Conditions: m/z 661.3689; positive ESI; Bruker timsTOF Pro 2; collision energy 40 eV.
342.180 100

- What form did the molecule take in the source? [2M+Na]+
- Formula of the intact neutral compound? C17H25N3O3
- Which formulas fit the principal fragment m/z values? 342.180 C17H25N3NaO3+
